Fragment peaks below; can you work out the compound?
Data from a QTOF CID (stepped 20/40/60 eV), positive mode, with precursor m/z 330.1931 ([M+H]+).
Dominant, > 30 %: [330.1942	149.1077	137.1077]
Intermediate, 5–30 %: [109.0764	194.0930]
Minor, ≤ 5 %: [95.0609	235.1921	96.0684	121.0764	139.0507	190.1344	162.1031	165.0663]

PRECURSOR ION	C17H24N5O2+
FRAGMENTS	149.1077 C9H13N2+; 137.1077 C8H13N2+; 109.0764 C6H9N2+
FORMULA	C17H23N5O2
GROUPS	amide; tertiary amine; piperazine; imidazole
SMILES	Cc1nc2n(c1CN1CCN(C(=O)c3ccon3)CC1)CCCC2
